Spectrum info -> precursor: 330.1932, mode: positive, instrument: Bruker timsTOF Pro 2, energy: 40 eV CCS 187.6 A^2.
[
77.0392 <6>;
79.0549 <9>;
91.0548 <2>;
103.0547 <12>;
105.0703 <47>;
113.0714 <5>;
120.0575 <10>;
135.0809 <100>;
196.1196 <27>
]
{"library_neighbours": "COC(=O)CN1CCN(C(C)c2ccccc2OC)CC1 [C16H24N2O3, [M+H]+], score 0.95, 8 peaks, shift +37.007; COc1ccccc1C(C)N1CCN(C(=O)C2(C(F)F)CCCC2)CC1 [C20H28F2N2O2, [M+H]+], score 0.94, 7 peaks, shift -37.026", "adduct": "[M+H]+", "candidate_formulas": "C17H23N5O2 (+2.3 ppm), C13H28FNO7 (+2.9 ppm), C11H25F2N5O4 (-4.7 ppm), C9H28ClN9S (-5.4 ppm), C22H23N3 (-9.9 ppm); 27 CHNOPSFCl formulas within 10 ppm", "formula": "C17H23N5O2", "smiles": "COc1cccc(C(C)N2CCN(C(=O)c3cnnn3C)CC2)c1"}
